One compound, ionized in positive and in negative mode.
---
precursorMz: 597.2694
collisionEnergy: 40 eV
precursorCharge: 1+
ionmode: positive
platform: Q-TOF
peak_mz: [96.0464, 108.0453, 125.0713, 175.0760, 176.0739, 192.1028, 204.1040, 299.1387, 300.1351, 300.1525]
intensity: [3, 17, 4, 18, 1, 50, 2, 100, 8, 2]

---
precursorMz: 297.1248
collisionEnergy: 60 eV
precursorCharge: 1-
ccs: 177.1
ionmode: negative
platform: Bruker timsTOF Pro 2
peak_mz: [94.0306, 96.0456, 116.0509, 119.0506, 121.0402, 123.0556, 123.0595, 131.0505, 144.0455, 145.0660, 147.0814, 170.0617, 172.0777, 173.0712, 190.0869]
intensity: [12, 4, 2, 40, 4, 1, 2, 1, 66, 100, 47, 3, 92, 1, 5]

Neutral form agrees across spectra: 298.1311 from 597.2694 as [2M+H]+; 298.1321 from 297.1248 as [M-H]-.
1. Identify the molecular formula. C17H18N2O3
2. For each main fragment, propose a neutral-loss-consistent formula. from the [2M+H]+ precursor, 299.1387 C17H19N2O3+; 192.1028 C11H14NO2+; 175.0760 C11H11O2+; 125.0713 C6H9N2O+; 108.0453 C6H6NO+
3. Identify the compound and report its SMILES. O=C(NCc1ccc(O)nc1)c1ccc2c(c1O)CCCC2
